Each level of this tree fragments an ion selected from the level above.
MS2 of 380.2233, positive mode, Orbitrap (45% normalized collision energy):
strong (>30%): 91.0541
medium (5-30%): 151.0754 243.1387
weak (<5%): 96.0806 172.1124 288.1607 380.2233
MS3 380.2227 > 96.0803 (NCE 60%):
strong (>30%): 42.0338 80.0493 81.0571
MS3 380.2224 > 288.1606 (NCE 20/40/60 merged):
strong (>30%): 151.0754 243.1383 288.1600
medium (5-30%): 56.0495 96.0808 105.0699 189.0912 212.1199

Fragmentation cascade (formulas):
C24H30NO3+ -(C18H20O3)-> C6H10N+
C24H30NO3+ -(C7H8)-> C17H22NO3+
adduct: [M+H]+
formula: C24H29NO3
smiles: c1ccc(CN2CCC(CC3Cc4cc(OC)c(OC)cc4C3=O)CC2)cc1
name: donepezil
